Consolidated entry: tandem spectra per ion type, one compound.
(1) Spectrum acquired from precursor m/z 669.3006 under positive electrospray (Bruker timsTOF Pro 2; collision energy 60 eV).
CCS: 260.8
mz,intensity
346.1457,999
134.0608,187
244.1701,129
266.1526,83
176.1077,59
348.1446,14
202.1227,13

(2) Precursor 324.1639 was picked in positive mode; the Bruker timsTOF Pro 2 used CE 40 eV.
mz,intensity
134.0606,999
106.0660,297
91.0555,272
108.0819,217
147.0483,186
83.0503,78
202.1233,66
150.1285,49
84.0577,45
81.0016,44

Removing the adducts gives 323.1557 from 669.3006 as [2M+Na]+, 323.1566 from 324.1639 as [M+H]+.
What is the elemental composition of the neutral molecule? C17H25NO3S. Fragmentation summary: from the [M+H]+ precursor, 147.0483 C6H11O2S+, 134.0606 C8H8NO+, 108.0819 C7H10N+, 106.0660 C7H8N+, 91.0555 C7H7+. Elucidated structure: Cc1ccccc1N(C(=O)CC1(CS(C)(=O)=O)CC1)C(C)C.
